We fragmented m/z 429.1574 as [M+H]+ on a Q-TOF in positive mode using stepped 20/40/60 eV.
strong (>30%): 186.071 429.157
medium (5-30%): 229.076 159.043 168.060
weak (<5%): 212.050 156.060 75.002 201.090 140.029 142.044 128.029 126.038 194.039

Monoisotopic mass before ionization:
428.1494
What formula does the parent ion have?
C19H24F3N4O2S+
Key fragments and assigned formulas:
159.043 C8H6F3+
Calculated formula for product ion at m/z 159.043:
C8H6F3+
Loss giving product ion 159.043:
C11H18N4O2S
Proposed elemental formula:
C19H23F3N4O2S
Calculate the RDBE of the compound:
9
What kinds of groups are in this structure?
urea, benzene ring, trifluoromethyl
Structure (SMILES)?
CCCC(NC(=O)Nc1nnc(C2CCOCC2)s1)c1cccc(C(F)(F)F)c1
